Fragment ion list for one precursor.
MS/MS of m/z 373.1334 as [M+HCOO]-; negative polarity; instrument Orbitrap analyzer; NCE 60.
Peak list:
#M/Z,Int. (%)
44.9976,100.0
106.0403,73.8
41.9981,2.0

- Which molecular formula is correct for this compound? C17H20N4OS
- Write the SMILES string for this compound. O=C(NCCn1ccn2nccc12)C1(c2cccs2)CCCC1
